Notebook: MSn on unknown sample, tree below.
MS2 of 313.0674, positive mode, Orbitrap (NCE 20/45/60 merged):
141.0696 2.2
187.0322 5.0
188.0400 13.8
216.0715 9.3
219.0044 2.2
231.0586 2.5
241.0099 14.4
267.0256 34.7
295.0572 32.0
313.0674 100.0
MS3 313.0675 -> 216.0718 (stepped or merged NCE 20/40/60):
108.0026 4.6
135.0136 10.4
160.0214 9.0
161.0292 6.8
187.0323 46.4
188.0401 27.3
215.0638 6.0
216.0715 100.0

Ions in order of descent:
C13H17N2O3S2+ -(CH5O3S)-> C12H12N2S+
Adduct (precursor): [M+H]+. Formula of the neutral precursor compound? C13H16N2O3S2. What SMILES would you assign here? CS(=O)(=O)c1cccc2sc(N3CCCC(O)C3)nc12.
